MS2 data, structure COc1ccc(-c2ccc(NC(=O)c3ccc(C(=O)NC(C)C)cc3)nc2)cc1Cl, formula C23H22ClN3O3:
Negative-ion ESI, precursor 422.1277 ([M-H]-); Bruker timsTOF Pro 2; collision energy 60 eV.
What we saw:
{245.0129, 1000} (C12H6ClN2O2-), {209.0353, 85} (C12H5N2O2-), {219.0082, 58}, {406.0984, 26} (C22H17ClN3O3-)
Ion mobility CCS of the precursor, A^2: 222.5
